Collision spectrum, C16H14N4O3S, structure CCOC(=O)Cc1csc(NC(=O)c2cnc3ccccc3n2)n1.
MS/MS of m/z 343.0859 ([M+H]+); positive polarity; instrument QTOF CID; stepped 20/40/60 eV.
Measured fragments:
129.045:100 269.050:49 343.087:37 102.034:17 157.040:9 297.045:3 138.997:3
CCS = 182.8
